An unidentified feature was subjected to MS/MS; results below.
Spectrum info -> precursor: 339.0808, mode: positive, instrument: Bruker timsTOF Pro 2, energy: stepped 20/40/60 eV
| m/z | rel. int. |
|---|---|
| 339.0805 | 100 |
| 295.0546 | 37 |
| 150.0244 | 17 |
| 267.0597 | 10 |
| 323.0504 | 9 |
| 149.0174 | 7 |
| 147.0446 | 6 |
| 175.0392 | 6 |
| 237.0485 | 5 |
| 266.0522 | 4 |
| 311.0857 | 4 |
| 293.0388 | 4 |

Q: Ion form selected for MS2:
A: [M+H]+
Q: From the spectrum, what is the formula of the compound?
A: C18H14N2O3S
Q: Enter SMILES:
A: COc1ccc(C=c2sc3nc4ccccc4n3c2=O)cc1OC
Q: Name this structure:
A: 4-[(3,4-dimethoxyphenyl)methylidene]-5-thia-2,7-diazatricyclo[6.4.0.0,2,6]dodeca-1(12),6,8,10-tetraen-3-one
